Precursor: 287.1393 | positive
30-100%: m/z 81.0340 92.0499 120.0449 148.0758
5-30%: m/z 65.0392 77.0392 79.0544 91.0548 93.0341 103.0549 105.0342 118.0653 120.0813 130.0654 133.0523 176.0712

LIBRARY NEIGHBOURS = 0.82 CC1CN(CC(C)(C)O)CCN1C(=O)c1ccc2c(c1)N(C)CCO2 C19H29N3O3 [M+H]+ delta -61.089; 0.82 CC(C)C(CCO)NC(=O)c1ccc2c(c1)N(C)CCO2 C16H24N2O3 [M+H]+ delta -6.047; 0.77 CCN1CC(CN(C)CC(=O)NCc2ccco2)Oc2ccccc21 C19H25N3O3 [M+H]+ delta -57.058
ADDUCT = [M+H]+
FORMULA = C16H18N2O3
FRAGMENTS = 148.0758 C9H10NO+; 120.0449 C7H6NO+; 81.0340 C5H5O+
DIAGNOSTIC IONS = 77.0392 = phenyl
SMILES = CN(Cc1ccco1)C(=O)c1ccc2c(c1)N(C)CCO2
INSTRUMENT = Bruker timsTOF Pro 2
COLLISION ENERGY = 60 eV
CCS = 166.2
